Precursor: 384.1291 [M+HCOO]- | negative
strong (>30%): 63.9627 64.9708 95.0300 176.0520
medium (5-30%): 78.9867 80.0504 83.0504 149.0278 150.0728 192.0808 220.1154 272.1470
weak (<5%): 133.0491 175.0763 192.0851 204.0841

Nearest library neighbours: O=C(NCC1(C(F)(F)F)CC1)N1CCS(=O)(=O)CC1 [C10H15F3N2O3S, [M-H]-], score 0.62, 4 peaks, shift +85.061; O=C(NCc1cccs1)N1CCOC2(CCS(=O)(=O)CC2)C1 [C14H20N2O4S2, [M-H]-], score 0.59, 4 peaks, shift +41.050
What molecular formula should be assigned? C17H22FNO3S
Give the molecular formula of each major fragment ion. 176.0520 C10H7FNO-, 150.0728 C9H9FN-, 149.0278 C5H9O3S-, 95.0300 C6H4F-, 80.0504 C5H6N-, 78.9867 CH3O2S-, 64.9708 HO2S-, 63.9627 O2S-
Does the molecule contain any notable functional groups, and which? amide, sulfone, benzene ring, aryl fluoride
Translate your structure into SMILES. c1(C(NC(=O)CC2CCS(=O)(=O)C2)C2CCC2)ccc(F)cc1
Instrument: Bruker timsTOF Pro 2
Which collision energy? 60 eV
CCS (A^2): 189.2
